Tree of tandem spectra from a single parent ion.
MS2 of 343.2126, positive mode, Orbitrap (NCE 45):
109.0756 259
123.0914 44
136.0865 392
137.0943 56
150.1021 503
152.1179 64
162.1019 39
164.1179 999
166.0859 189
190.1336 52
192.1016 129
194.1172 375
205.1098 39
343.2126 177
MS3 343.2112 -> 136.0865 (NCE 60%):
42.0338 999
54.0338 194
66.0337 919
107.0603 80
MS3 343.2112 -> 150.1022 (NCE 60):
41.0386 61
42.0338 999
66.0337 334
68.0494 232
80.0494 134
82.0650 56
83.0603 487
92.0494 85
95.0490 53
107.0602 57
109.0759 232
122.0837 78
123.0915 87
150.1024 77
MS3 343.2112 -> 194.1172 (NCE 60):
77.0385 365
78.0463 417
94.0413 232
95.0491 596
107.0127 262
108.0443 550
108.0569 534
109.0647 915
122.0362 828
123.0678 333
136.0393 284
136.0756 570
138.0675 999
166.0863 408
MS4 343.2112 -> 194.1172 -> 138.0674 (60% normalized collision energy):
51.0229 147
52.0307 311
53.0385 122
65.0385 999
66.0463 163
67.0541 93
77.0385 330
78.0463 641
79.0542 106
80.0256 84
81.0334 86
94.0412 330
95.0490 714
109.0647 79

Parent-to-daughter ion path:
C19H27N4O2+ -(C12H17NO2)-> C7H10N3+
C19H27N4O2+ -(C11H15NO2)-> C8H12N3+
C19H27N4O2+ -(C8H11N3)-> C11H16NO2+ -(C3H6N)-> C8H10O2+
ADDUCT	[M+H]+
FORMULA	C19H26N4O2
SMILES	c1c(C)nc(C)nc1N1CCCN(c2cc(OC)cc(OC)c2)CC1
